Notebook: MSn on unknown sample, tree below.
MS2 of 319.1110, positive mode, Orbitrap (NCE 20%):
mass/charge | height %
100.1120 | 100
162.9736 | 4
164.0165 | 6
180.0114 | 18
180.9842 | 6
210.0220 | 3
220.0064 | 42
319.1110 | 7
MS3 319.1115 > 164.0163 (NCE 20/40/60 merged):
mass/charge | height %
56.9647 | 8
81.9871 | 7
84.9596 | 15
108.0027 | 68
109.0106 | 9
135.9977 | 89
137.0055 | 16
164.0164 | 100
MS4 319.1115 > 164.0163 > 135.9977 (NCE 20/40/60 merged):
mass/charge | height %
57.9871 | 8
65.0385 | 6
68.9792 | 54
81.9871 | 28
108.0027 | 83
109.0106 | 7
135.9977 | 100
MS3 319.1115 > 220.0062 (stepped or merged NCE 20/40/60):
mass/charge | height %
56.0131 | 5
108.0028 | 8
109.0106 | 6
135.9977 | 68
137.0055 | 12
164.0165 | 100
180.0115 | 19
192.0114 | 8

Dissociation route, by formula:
C16H19N2O3S+ -(C8H13NO2)-> C8H6NOS+ -(CH2N)-> C7H4OS+
C16H19N2O3S+ -(C6H13N)-> C10H6NO3S+
Adduct: [M+H]+
Formula: C16H18N2O3S
Smiles: CC1CCCCN1C(=O)Cn1c(=O)sc2ccccc2c1=O
